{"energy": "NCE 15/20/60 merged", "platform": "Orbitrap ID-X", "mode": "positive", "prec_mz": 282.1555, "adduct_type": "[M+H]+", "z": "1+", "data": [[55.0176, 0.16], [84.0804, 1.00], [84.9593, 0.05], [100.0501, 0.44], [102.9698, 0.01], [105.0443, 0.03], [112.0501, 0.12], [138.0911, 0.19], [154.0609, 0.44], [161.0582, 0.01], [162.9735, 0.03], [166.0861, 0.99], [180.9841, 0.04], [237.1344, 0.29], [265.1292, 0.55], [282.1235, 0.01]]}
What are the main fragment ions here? 265.1292 C12H17N4O3+, 166.0861 C9H12NO2+, 84.0804 C5H10N+
Do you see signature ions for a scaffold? 84.0804 = tetrahydropyridinium (piperidine type)
Formula: C12H19N5O3
Tentative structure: Cn1cnn(CCC(=O)N2CCCCC2C(N)=O)c1=O
